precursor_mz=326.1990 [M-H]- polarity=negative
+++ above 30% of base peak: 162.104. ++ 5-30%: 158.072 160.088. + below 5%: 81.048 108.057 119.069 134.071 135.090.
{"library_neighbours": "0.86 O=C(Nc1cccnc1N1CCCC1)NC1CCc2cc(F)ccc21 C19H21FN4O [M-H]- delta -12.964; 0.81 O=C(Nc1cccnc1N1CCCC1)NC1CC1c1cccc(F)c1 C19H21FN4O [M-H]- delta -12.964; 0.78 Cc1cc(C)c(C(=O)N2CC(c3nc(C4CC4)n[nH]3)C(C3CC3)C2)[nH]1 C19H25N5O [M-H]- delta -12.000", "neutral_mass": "327.2059", "candidate_formulas": "C18H25N5O (+1.1 ppm), C15H31F2NO2S (+5.9 ppm), C13H31FN3O3P (-7.4 ppm), C18H30FNOS (+9.4 ppm); 19 CHNOPSFCl formulas within 10 ppm", "formula": "C18H25N5O", "fragments": "162.104 C9H12N3-, 160.088 C9H10N3-, 158.072 C9H8N3-", "groups": "pyrazole, pyrimidine", "name": "N-{[(2R,3S)-2-(1-methyl-1H-pyrazol-5-yl)oxolan-3-yl]methyl}-5H,6H,7H,8H,9H-cyclohepta[d]pyrimidin-4-amine", "smiles": "Cn1nccc1C1OCCC1CNc1ncnc2c1CCCCC2", "instrument": "Bruker timsTOF Pro 2", "collision_energy": "60 eV", "ccs": "181.7"}
